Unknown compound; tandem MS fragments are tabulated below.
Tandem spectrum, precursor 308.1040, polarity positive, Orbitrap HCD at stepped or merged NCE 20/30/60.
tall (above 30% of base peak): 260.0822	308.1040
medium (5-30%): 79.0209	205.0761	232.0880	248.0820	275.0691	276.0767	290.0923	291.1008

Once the [M+H]+ adduct is accounted for, M = 308.1040 - 1.0073 = 307.0967 Da.
Even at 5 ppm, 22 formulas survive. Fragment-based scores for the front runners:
C10H18F4NO3P +2.2 ppm, 92%
C17H13N3O3 +3.4 ppm, 92%
C9H14F5N3O3 +3.9 ppm, 92%
Tied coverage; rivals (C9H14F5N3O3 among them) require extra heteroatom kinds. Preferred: C17H13N3O3, +3.4 ppm, RDBE 13.
Proposed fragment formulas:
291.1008 C17H13N3O2+, loss of HO
290.0923 C17H12N3O2+, loss of water (H2O)
276.0767 C16H10N3O2+, loss of methanol (CH4O)
275.0691 C16H9N3O2+, loss of CH5O
260.0822 C16H10N3O+, loss of CH4O2
248.0820 C15H10N3O+, loss of C2H4O2
232.0880 C15H10N3+, loss of C2H4O3
Candidate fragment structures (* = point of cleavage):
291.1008 *c1[nH]c2ccc(OC)cc2c1-c1[nH]c2ccccc2c1N=O
290.0923 *c1[nH]c2ccc(OC)cc2c1-c1[nH]c2ccccc2c1N=O
276.0767 *c1ccc2[nH]c(O)c(-c3[nH]c4ccccc4c3N=O)c2c1
275.0691 *c1ccc2[nH]c(O)c(-c3[nH]c4ccccc4c3N=O)c2c1
The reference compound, COc1ccc2[nH]c(O)c(-c3[nH]c4ccccc4c3N=O)c2c1, has the formula C17H13N3O3.
